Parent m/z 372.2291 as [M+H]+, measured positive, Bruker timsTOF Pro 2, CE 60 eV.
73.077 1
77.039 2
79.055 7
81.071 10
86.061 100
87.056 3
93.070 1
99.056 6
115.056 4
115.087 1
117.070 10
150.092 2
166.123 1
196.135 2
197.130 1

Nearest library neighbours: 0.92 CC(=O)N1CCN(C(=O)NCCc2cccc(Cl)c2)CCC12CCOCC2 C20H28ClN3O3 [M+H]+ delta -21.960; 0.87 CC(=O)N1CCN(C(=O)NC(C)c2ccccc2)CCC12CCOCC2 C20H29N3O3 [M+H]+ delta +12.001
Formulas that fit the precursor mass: C13H31ClFN7O2 (+1.7 ppm), C21H29N3O3 (+2.5 ppm), C19H26FN7 (-4.2 ppm), C16H27F2N7O (-7.3 ppm); 42 CHNOPSFCl formulas within 10 ppm
Formula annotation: C21H29N3O3
Which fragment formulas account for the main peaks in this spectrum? 117.070 C9H9+, 86.061 C4H8NO+, 81.071 C6H9+
Suggested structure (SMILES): CC(=O)N1CCN(C(=O)NC2Cc3ccccc3C2)CCC12CCOCC2
